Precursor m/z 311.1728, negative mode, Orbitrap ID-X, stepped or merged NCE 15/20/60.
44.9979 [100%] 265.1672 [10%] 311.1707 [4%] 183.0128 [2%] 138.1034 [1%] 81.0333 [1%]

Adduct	[M+HCOO]-
Formula	C13H22N4O2
Precursor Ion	C14H23N4O4-
Fragments	265.1672 C13H21N4O2-
Smiles	CC(C)Cn1cc(NC(=O)NC2(C)CCOC2)cn1
Name	1-(3-methyloxolan-3-yl)-3-[1-(2-methylpropyl)-1H-pyrazol-4-yl]urea
